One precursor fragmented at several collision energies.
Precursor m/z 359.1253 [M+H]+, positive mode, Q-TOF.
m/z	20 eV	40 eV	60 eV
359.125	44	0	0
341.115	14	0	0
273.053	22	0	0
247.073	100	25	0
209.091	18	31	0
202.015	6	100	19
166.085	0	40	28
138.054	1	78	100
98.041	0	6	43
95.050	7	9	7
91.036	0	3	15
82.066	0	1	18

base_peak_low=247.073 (C7H14F3N2O2S+); base_peak_high=138.054 (C5H7F3N+)
Fragments	341.115 C13H20F3N2O3S+, 273.053 C8H12F3N2O3S+, 247.073 C7H14F3N2O2S+, 202.015 C5H7F3NO2S+, 166.085 C7H11F3N+, 138.054 C5H7F3N+, 91.036 C4H5F2+, 82.066 C5H8N+
Formula	C13H21F3N2O4S
Smiles	CN(C)S(=O)(=O)C1CN(C(=O)C(O)C2CCC2)CC1C(F)(F)F
